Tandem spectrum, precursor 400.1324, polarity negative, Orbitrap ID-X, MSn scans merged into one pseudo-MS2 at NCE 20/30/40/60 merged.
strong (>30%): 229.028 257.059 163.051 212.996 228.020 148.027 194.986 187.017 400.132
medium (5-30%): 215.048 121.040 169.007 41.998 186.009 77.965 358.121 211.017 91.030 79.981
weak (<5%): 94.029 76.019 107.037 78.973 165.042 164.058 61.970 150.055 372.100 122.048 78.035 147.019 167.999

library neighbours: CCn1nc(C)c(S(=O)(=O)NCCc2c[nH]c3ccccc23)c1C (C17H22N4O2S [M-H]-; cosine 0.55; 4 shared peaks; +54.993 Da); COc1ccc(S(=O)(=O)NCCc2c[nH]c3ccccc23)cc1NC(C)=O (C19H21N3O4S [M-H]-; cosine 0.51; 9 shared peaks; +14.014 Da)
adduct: [M-H]-
candidate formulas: C17H21F2N3O6 (-0.4 ppm), C21H16FN7O (-0.9 ppm), C24H15N7 (+2.0 ppm), C20H23N3O4S (-3.1 ppm), C23H25ClFNS (+4.1 ppm); 68 CHNOPSFCl formulas within 5 ppm
formula: C20H23N3O4S
diagnostic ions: 41.998 = cyanate
smiles: O=S(=O)(NCCc1c[nH]c2ccccc12)c1cc(NC(C)=O)ccc1OCC
